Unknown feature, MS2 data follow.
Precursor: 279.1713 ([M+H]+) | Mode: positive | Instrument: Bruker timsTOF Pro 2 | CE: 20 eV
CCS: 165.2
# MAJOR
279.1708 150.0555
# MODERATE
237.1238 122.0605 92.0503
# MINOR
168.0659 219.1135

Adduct [M+H]+ -> M = 279.1713 - 1.0073 = 278.1640 Da
The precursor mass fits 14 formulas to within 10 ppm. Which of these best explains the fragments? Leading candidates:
C8H22N8OS +1.1 ppm, 84%
C15H22N2O3 +3.5 ppm, 100%
C10H23ClN6O +6.6 ppm, 84%
C15H22N2O3 is favoured by the fragmentation data (+3.5 ppm; RDBE 6).
MS2 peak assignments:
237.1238 C12H17N2O3+, loss of propene (C3H6)
150.0555 C8H8NO2+, loss of C7H15NO
122.0605 C7H8NO+, loss of C8H15NO2
92.0503 C6H6N+, loss of C9H17NO3
Compound: 3-methoxy-5-methyl-2-[(3R)-3-(propan-2-yloxy)pyrrolidine-1-carbonyl]pyridine. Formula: C15H22N2O3. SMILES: COc1cc(C)cnc1C(=O)N1CCC(OC(C)C)C1.
